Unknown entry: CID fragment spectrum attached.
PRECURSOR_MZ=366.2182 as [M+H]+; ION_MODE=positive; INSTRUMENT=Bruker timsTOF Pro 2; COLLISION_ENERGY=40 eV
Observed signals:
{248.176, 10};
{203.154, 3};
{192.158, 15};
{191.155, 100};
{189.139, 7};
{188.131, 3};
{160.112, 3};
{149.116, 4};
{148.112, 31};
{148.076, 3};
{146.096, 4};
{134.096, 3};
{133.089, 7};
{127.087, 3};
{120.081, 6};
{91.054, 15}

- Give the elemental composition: C22H27N3O2
- Structure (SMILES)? Cc1cccc(N2CCN(C(=O)CNC(=O)Cc3ccccc3)CC2)c1C
- Identified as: N-{2-[4-(2,3-dimethylphenyl)piperazin-1-yl]-2-oxoethyl}-2-phenylacetamide
